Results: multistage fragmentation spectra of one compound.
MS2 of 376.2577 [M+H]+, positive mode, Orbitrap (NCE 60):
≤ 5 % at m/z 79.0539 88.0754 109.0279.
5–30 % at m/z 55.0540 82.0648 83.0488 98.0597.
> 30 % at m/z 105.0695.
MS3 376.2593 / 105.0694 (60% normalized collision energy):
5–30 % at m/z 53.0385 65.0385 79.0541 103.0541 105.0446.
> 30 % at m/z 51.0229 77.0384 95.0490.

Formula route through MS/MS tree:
C21H34N3O3+, minus C13H25N3O3 gives C8H9+
{"formula": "C21H33N3O3", "smiles": "CCOC1CC(CNC(=O)N(C)Cc2cccc(C)c2)(N2CCOCC2)C1"}
